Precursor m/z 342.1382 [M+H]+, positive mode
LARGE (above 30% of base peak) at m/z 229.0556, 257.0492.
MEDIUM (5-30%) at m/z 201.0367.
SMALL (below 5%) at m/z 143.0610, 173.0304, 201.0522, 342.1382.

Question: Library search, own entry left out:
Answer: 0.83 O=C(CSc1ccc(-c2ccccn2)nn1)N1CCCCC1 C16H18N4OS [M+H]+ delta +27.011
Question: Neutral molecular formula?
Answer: C17H19N5OS
Question: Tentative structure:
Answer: Cn1c2ccccc2c2nnc(SCC(=O)N3CCCCC3)nc21
Question: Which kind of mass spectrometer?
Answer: Orbitrap ID-X
Question: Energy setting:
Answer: NCE 15/20/60 merged
